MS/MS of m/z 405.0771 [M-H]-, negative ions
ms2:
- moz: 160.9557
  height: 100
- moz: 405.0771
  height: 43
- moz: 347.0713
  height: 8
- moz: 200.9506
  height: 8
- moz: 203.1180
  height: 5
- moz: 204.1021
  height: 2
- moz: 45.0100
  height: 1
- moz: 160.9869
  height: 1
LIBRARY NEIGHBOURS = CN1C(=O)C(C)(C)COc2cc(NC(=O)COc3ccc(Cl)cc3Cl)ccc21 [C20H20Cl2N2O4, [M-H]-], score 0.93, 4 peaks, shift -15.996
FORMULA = C20H20Cl2N2O3
FRAGMENTS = 347.0713 C18H17Cl2N2O-; 203.1180 C12H15N2O-; 200.9506 C8H3Cl2O2-; 160.9557 C6H3Cl2O-
RDBE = 11
SMILES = O=C(COc1ccc(Cl)cc1Cl)Nc1ccc(C(=O)N2CCCCC2)cc1
INSTRUMENT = Orbitrap ID-X
COLLISION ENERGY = 20% (normalized)
